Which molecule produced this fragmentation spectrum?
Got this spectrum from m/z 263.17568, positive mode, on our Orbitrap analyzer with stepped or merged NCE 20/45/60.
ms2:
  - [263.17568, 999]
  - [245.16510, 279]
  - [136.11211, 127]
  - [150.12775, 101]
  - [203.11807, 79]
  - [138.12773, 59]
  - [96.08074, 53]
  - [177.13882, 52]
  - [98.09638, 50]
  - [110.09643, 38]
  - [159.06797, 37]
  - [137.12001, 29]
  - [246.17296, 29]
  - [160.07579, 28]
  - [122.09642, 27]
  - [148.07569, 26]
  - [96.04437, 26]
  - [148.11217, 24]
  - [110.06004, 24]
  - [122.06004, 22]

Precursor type [M+H]+; M(neutral) = 263.17568 - 1.0073 = 262.1684 Da.
4 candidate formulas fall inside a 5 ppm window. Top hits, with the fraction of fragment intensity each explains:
C15H22N2O2 +1.1 ppm, 100%
C12H23FN2O3 -3.3 ppm, 21%
C10H23ClN6 +4.3 ppm, 28%
Alternative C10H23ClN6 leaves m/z 245.16510 unexplained; C15H22N2O2 annotates it as C15H21N2O+.
Of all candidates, C15H22N2O2 explains the product ions best (+1.1 ppm, RDBE 6).
Here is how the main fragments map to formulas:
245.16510 C15H21N2O+, loss of water (H2O)
203.11807 C12H15N2O+, loss of C3H8O
150.12775 C10H16N+, loss of C5H7NO2
138.12773 C9H16N+, loss of C6H7NO2
136.11211 C9H14N+, loss of C6H9NO2
Hit: Oxysophocarpine, C15H22N2O2, O=C1C=CCC2C3CCC[N+]4([O-])CCCC(CN12)C34
